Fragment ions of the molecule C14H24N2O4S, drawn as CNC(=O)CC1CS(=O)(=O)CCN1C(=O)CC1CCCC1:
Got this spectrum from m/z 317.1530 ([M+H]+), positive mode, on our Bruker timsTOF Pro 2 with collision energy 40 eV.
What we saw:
mz,intensity
74.060,54
83.086,100
98.061,3
111.080,9
131.062,2
134.028,66
136.024,4
207.081,17
Ion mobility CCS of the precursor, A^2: 176.1
